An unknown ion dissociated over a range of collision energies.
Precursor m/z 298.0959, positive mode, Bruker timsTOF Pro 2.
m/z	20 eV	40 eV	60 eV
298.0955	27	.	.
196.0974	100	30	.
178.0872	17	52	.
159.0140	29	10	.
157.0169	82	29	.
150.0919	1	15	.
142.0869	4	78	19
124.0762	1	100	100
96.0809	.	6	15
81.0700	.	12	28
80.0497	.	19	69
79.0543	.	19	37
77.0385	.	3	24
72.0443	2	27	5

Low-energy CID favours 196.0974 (C10H14NO3+), whereas high-energy CID favours 124.0762 (C7H10NO+).
1. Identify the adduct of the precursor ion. [M+H]+
2. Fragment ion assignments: 196.0974 C10H14NO3+, 178.0872 C10H12NO2+, 157.0169 C6H6ClN2O+, 150.0919 C9H12NO+, 142.0869 C7H12NO2+, 124.0762 C7H10NO+, 96.0809 C6H10N+, 81.0700 C6H9+
3. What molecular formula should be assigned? C13H16ClN3O3
4. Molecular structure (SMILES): O=C(O)C1CC2CCC1N2C(=O)CCn1cc(Cl)cn1
